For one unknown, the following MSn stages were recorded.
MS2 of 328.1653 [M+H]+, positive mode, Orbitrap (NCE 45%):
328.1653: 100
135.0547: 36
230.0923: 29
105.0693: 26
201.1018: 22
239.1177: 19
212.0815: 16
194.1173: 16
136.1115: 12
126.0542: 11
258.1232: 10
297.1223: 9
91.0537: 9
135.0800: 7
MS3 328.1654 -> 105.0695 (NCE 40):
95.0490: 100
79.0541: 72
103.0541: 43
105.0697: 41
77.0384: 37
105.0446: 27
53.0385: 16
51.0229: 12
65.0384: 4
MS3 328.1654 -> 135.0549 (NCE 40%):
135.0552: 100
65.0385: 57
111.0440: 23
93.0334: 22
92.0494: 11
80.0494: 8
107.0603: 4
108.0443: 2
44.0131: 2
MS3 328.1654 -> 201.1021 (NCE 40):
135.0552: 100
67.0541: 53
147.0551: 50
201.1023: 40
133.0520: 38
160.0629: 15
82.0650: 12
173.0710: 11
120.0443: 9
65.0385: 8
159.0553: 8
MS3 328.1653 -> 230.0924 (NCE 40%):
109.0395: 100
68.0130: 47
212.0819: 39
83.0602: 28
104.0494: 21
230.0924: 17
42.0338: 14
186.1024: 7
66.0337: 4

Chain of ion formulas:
C18H22N3O3+ -(C10H13N3O3)-> C8H9+
C18H22N3O3+ -(C11H15NO2)-> C7H7N2O+
C18H22N3O3+ -(C6H9NO2)-> C12H13N2O+
Formula: C18H21N3O3
Smiles: CN1CC2(CC3CCC(C2)N3c2nc3ccccc3o2)OCC1=O
